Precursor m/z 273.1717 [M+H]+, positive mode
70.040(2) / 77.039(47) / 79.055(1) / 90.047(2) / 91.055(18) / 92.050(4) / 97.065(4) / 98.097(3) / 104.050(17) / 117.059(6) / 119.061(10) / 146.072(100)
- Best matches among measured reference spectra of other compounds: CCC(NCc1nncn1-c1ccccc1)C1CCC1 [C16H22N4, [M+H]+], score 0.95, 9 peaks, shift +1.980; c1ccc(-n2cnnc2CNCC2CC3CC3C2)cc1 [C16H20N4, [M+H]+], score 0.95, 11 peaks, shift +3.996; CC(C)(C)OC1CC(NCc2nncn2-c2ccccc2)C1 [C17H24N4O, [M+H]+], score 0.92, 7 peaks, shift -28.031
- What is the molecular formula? C15H20N4O
- Which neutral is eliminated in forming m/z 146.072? C7H13NO
- Compound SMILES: CC1OCC(NCc2nncn2-c2ccccc2)C1C
- MS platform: Bruker timsTOF Pro 2
- Which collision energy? 60 eV
- CCS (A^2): 162.2
